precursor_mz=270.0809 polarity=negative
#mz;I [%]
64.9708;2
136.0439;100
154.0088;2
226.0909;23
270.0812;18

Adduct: [M-H]-
Neutral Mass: 271.0878
Formula: C12H17NO4S
Fragments: 226.0909 C11H16NO2S-, 136.0439 C4H10NO2S-
Smiles: CCN(CC)S(=O)(=O)c1cc(C(=O)O)ccc1C
Instrument: Bruker timsTOF Pro 2
Collision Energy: 20 eV
Ccs: 163.6
